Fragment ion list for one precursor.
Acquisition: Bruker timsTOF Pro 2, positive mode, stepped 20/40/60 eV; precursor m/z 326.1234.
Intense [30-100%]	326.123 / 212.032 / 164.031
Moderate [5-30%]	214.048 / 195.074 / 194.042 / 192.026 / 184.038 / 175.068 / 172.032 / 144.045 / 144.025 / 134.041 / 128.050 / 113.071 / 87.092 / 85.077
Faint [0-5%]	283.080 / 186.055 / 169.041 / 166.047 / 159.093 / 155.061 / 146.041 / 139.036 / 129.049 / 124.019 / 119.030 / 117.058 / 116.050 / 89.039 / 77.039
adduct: [M+H]+
formula: C14H14F3N5O
name: 1-[1-phenyl-5-(trifluoromethyl)-1H-1,2,3-triazole-4-carbonyl]piperazine
smiles: O=C(c1nnn(-c2ccccc2)c1C(F)(F)F)N1CCNCC1
